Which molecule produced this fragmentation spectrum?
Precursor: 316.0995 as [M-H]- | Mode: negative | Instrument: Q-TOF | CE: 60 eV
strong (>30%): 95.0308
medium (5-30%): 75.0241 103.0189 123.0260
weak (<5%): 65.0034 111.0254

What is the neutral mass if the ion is [M-H]-? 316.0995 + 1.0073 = 317.1068 Da.
formula_candidates=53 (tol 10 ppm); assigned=C17H16FNO4; error=+1.4 ppm; rdbe=10
Given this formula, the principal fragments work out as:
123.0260 C7H4FO-, loss of C10H11NO3
103.0189 C7H3O-, loss of C10H12FNO3
95.0308 C6H4F-, loss of C11H11NO4
75.0241 C6H3-, loss of C11H12FNO4
Likely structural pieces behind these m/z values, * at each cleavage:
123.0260 *c1cc(F)ccc1OC
103.0189 *c1ccc(OC)c(*)c1
95.0308 *c1ccc(F)cc1*
Best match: methyl 3-(5-fluoro-2-methoxybenzamido)-5-methylbenzoate (C17H16FNO4), SMILES COC(=O)c1cc(C)cc(NC(=O)c2cc(F)ccc2OC)c1
